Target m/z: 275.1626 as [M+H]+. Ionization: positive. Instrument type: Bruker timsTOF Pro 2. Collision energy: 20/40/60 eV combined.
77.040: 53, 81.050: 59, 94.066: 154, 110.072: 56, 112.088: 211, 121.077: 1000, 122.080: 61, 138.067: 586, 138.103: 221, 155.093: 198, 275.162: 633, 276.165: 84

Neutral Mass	274.1542
Candidate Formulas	C12H22F4O2 (-1.0 ppm), C13H18N6O (+4.1 ppm), C15H24F2S (-4.9 ppm); 15 CHNOPSFCl formulas within 10 ppm
Formula	C13H18N6O
Precursor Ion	C13H19N6O+
Fragments	138.103 C7H12N3+, 138.067 C6H8N3O+, 121.077 C7H9N2+
Groups	urea; pyrazole
Name	3-(1,5-dimethyl-1H-pyrazol-3-yl)-1-(4,5,6,7-tetrahydro-1H-indazol-5-yl)urea
Smiles	Cc1cc(NC(=O)NC2CCc3[nH]ncc3C2)nn1C
